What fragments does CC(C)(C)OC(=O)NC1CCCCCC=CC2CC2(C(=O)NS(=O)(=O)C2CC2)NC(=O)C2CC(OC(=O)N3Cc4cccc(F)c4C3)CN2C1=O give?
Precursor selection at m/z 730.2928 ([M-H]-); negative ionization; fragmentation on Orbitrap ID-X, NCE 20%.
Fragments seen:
S, above 30% of base peak | 120.012
M, 5-30% | 730.291,180.045
W, below 5% | 428.216,310.154
